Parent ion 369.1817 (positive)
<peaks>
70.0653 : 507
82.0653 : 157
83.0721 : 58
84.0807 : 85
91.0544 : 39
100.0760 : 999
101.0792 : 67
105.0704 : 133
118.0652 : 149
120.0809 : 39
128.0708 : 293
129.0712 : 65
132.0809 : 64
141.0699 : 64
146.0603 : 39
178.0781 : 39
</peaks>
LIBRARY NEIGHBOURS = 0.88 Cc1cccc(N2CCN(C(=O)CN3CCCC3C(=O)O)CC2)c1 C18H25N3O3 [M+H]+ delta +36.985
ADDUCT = [M+H]+
CANDIDATE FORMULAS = C21H24N2O4 (+2.2 ppm), C18H28ClF3O2 (+3.9 ppm), C15H25N6O3P (+5.0 ppm), C18H26ClFN4O (-9.5 ppm); 67 CHNOPSFCl formulas within 10 ppm
FORMULA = C21H24N2O4
FRAGMENTS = 128.0708 C6H10NO2+, 100.0760 C5H10NO+, 70.0653 C4H8N+
GROUPS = carboxylic acid; amide; tertiary amine; benzene ring; pyrrolidine
SMILES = O=C(CN1CCCC1C(=O)O)NCc1ccccc1COc1ccccc1
INSTRUMENT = Bruker timsTOF Pro 2
COLLISION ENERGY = 60 eV
CCS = 184.8
